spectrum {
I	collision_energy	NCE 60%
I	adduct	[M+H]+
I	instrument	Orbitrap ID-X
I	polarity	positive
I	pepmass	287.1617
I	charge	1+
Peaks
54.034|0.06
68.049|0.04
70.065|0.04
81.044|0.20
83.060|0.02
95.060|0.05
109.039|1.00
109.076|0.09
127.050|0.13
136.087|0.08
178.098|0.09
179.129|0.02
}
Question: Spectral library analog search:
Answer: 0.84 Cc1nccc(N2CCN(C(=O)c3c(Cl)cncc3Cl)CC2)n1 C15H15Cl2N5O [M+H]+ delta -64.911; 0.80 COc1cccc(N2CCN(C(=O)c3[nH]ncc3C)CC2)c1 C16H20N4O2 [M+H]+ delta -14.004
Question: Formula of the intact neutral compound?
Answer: C14H18N6O
Question: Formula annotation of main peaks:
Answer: 178.098 C9H12N3O+; 136.087 C7H10N3+; 109.039 C5H5N2O+; 95.060 C5H7N2+; 81.044 C4H5N2+; 70.065 C4H8N+; 68.049 C4H6N+; 54.034 C3H4N+
Question: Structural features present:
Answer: amide, piperazine, imidazole, pyrimidine
Question: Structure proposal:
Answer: c1cc(N2CCN(C(=O)c3cncn3C)CC2)nc(C)n1
